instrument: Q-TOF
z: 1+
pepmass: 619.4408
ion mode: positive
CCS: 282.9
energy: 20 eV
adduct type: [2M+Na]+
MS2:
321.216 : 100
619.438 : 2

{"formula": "C16H30N2O3", "fragments": "321.216 C16H30N2NaO3+", "rdbe": "3"}
